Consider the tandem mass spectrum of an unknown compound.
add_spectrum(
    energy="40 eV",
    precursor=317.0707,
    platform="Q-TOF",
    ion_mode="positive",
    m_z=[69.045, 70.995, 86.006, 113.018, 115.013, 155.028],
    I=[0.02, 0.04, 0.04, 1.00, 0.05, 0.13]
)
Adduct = [M+H]+
Formula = C14H12N4O3S
Smiles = CC(=O)Nc1nc(Cn2c(-c3ccccc3)noc2=O)cs1
Name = N-{4-[(5-oxo-3-phenyl-4,5-dihydro-1,2,4-oxadiazol-4-yl)methyl]-1,3-thiazol-2-yl}acetamide
